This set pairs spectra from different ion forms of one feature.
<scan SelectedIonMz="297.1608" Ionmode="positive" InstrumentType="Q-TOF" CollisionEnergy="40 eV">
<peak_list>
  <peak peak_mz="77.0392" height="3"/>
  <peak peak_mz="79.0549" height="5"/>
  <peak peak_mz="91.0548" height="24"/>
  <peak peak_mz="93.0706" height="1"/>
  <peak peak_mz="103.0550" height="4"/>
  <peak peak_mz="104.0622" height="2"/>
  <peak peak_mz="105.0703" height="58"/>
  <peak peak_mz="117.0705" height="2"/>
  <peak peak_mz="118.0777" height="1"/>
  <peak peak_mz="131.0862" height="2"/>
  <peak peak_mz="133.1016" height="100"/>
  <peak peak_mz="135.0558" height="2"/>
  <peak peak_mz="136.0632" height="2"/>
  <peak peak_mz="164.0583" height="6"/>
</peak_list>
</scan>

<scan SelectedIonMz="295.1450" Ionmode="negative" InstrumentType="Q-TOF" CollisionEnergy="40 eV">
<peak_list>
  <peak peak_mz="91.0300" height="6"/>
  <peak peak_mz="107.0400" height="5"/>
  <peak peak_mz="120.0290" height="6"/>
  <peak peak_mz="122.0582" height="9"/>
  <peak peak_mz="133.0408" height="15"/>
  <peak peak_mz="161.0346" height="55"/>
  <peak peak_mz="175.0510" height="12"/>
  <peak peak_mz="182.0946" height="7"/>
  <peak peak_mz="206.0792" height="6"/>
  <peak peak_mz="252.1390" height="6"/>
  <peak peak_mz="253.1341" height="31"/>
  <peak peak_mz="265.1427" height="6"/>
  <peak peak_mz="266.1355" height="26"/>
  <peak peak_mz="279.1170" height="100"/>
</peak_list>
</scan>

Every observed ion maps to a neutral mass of 296.1535 from 297.1608 as [M+H]+; 296.1523 from 295.1450 as [M-H]-.
1. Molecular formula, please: C18H20N2O2
2. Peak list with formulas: from the [M+H]+ precursor, 164.0583 C8H8N2O2+; 133.1016 C10H13+; 105.0703 C8H9+; 91.0548 C7H7+; 79.0549 C6H7+
3. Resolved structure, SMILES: CCCc1cccc(CNc2ccc3c(c2)OCC(=O)N3)c1
4. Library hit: 7-{[(3-propylphenyl)methyl]amino}-3,4-dihydro-2H-1,4-benzoxazin-3-one
